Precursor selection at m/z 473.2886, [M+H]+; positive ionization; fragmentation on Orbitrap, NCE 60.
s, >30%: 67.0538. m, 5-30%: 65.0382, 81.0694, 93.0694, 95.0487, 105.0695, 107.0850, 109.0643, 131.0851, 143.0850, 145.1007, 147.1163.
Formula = C28H40O6
Np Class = Terpenoids > Steroids
Smiles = C1(O)CCC(=O)C2(C)C3CCC4(C)C(C(C)C5CC(C)=C(CO)C(=O)O5)CCC4C3CC3OC132
Name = Dihydrowithaferin A
